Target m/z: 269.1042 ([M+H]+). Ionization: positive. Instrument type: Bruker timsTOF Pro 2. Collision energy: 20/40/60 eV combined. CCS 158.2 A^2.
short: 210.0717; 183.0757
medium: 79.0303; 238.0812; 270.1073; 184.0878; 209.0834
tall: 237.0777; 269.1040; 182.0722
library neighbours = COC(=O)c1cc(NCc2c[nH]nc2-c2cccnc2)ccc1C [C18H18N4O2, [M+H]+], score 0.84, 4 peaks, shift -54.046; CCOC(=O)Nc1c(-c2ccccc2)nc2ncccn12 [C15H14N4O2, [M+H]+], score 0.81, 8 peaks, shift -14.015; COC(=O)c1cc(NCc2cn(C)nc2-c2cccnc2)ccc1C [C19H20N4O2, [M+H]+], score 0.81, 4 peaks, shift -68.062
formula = C14H12N4O2
fragments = 237.0777 C13H9N4O+, 209.0834 C12H9N4+
smiles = COC(=O)Nc1c(-c2ccccc2)nc2ncccn12
